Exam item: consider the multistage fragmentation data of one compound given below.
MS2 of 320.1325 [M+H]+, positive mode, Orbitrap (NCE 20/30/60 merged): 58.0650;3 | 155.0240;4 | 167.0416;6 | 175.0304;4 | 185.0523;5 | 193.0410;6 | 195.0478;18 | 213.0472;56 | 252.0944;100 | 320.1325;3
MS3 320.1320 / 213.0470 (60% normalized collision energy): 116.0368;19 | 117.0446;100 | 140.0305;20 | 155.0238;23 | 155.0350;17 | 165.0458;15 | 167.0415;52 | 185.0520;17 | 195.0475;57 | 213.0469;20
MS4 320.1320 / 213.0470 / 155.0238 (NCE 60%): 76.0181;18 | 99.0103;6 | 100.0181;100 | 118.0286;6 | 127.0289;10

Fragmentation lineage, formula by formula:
C15H16F2N5O+, minus C3H10FN3 gives C12H6FN2O+, minus C3H3F gives C9H3N2O+
Chemical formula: C15H15F2N5O
Any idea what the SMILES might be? CN(CCn1cccn1)C(=O)c1cccc2[nH]c(C(F)F)nc12
